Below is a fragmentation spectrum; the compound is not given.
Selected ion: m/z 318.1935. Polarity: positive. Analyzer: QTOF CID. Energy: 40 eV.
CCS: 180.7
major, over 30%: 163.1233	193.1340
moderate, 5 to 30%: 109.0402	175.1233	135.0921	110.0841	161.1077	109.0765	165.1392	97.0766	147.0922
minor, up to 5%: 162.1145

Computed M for [M+H]+: 318.1935 - 1.0073 = 317.1862
My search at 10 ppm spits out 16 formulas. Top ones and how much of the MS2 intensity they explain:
C13H24FN5O3 -0.3 ppm, 83%
C14H28N3O3P -1.9 ppm, 83%
C16H23N5O2 +3.3 ppm, 98%
C11H24ClN9 +6.0 ppm, 83%
C13H27N5O2S -7.3 ppm, 83%
Most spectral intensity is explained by C16H23N5O2; it sits at +3.3 ppm with RDBE 8.
Interpretation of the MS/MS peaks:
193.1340 C11H17N2O+, loss of C5H7N3O
175.1233 C11H15N2+, loss of C5H9N3O2
165.1392 C10H17N2+, loss of C6H7N3O2
163.1233 C10H15N2+, loss of C6H9N3O2
161.1077 C10H13N2+, loss of C6H11N3O2
135.0921 C8H11N2+, loss of C8H13N3O2
110.0841 C6H10N2+, loss of C10H14N3O2
109.0765 C6H9N2+, loss of C10H15N3O2
109.0402 C5H5N2O+, loss of C11H19N3O
Portions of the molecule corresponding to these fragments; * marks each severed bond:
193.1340 *C(c1nccn1CC)C1CCOCC1
110.0841 *C(*)c1nccn1CC
109.0765 *C(*)c1nccn1CC
109.0402 *C(=O)c1cn[nH]c1C
Best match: CCn1ccnc1C(NC(=O)c1cn[nH]c1C)C1CCOCC1 [C16H23N5O2]
